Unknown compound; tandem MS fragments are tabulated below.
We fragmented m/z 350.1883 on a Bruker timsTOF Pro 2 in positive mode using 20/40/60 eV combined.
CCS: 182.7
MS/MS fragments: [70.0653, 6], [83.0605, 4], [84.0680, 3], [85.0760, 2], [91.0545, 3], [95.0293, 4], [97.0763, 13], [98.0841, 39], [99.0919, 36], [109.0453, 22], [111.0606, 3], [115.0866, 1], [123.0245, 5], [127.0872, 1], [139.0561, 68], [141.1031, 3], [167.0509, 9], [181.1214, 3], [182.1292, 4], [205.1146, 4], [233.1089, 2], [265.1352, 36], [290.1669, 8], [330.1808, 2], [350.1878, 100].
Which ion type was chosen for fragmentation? [M+H]+
Monoisotopic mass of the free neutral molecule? 349.1802
Can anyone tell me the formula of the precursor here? C18H25FN3O3+
Which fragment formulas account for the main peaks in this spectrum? 265.1352 C14H18FN2O2+, 139.0561 C8H8FO+, 109.0453 C7H6F+, 99.0919 C5H11N2+, 98.0841 C5H10N2+
Annotation, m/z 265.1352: C14H18FN2O2+
Fragment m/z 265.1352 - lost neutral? C4H7NO
Are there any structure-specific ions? 109.0453 = fluorobenzyl
Chemical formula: C18H24FN3O3
Q: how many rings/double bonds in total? 8
Please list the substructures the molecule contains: ester; amide; methoxy; tertiary amine; benzene ring; piperazine; aryl fluoride
Structural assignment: C1CC1NC(=O)CN1CCN(C(C(=O)OC)c2ccc(F)cc2)CC1
